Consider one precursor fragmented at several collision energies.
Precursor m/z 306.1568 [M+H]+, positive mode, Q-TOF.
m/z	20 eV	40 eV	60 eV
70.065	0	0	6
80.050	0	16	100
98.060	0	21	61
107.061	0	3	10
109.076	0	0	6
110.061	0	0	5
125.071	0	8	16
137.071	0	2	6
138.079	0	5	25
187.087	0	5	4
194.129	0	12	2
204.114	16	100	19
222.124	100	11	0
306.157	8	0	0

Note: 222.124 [C11H16N3O2+] is the top peak at low CE, replaced by 80.050 [C5H6N+] once the energy is high.
Fragments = 222.124 C11H16N3O2+, 204.114 C11H14N3O+, 194.129 C10H16N3O+, 125.071 C6H9N2O+, 107.061 C6H7N2+, 98.060 C5H8NO+, 80.050 C5H6N+
Formula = C14H19N5O3
Smiles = CCc1cc(O)nc(CN2CC(O)CC2c2nc(C)no2)n1
